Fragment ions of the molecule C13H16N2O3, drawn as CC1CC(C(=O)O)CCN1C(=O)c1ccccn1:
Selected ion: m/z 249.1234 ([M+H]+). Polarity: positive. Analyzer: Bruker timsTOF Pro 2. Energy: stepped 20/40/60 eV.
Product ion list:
intense (above 30% of base peak): 78.035 [C5H4N+],249.124 [C13H17N2O3+],231.113 [C13H15N2O2+],106.029 [C6H4NO+]
moderate (5-30%): 126.092 [C7H12NO+],135.056 [C7H7N2O+],123.056 [C6H7N2O+],203.119 [C12H15N2O+],81.071 [C6H9+]
faint (below 5%): 213.103 [C13H13N2O+],79.055 [C6H7+],96.045 [C5H6NO+],146.061 [C9H8NO+],127.076 [C7H11O2+]
